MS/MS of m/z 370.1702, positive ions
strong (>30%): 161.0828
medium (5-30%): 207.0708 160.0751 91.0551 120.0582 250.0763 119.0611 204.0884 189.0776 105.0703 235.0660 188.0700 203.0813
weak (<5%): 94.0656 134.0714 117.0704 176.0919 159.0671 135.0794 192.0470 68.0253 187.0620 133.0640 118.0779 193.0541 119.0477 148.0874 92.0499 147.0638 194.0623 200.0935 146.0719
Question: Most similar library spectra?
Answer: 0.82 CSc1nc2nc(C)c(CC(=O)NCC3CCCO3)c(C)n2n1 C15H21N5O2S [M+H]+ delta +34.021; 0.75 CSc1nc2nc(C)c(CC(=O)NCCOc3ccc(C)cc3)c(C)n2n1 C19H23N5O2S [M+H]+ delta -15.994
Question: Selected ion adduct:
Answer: [M+H]+
Question: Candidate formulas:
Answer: C15H26ClF2N3O3 (-0.4 ppm), C19H23N5OS (+1.6 ppm), C15H28FNO6S (+2.1 ppm), C11H27N7O3S2 (+3.4 ppm), C11H19F4N9O (-5.3 ppm); 63 CHNOPSFCl formulas within 10 ppm
Question: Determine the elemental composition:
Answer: C19H23N5OS
Question: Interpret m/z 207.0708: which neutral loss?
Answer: C10H13NO
Question: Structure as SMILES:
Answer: CSc1nc2nc(C)c(CC(=O)NCC(C)c3ccccc3)c(C)n2n1
Question: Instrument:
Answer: Bruker timsTOF Pro 2
Question: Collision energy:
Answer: 60 eV
Question: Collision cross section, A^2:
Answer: 191.2
